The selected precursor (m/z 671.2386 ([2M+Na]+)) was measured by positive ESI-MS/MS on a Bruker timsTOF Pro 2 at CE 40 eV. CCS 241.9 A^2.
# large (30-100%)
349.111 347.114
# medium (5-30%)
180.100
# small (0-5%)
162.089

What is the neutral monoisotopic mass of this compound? 324.1241
Assigned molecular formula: C16H21ClN2O3
Parent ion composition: C32H42Cl2N4NaO6+
Which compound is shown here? 3-(1-{[(3-chlorophenyl)methyl]carbamoyl}piperidin-2-yl)propanoic acid
Assigned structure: O=C(O)CCC1CCCCN1C(=O)NCc1cccc(Cl)c1
